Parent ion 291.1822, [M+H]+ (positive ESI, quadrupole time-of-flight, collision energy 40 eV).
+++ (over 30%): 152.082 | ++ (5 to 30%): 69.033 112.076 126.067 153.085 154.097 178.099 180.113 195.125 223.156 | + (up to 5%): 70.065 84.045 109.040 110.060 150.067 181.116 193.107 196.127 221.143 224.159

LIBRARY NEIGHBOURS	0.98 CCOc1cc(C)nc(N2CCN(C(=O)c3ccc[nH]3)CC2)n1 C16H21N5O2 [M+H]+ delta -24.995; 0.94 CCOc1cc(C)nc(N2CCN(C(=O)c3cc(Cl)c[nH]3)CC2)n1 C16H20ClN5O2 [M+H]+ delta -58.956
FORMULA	C15H22N4O2
FRAGMENTS	223.156 C11H19N4O+; 195.125 C9H15N4O+; 180.113 C9H14N3O+; 178.099 C9H12N3O+; 154.097 C7H12N3O+; 152.082 C7H10N3O+; 112.076 C6H10NO+; 69.033 C4H5O+
NAME	2-(4-cyclopropanecarbonylpiperazin-1-yl)-4-ethoxy-6-methylpyrimidine
SMILES	CCOc1cc(C)nc(N2CCN(C(=O)C3CC3)CC2)n1
